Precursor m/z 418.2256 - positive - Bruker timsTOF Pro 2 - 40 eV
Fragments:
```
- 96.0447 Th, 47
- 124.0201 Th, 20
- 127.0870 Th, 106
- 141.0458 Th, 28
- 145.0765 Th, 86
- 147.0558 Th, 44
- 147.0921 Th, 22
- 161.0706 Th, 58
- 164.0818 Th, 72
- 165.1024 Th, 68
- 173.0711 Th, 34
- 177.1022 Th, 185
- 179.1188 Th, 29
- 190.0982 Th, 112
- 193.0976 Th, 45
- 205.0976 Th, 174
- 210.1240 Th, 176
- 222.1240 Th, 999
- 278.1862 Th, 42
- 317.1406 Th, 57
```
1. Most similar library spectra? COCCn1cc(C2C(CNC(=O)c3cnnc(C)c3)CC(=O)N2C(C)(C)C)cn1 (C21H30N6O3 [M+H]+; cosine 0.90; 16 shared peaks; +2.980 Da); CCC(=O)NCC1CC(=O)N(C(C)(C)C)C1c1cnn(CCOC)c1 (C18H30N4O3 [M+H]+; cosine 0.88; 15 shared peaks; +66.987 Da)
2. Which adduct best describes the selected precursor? [M+H]+
3. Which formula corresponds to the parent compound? C21H28FN5O3
4. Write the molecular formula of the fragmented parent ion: C21H29FN5O3+
5. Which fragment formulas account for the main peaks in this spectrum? 222.1240 C11H16N3O2+, 210.1240 C10H16N3O2+, 177.1022 C10H13N2O+
6. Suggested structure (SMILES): COCCn1cc(C2C(CNC(=O)c3ccncc3F)CC(=O)N2C(C)(C)C)cn1
